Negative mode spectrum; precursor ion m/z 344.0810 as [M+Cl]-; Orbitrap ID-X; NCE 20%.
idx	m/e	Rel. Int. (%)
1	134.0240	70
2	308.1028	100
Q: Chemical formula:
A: C17H15N3O3
Q: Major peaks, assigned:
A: 308.1028 C17H14N3O3-
Q: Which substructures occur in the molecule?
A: amide, benzene ring
Q: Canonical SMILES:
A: O=C(CCn1c(=O)oc2ccccc21)NN=Cc1ccccc1
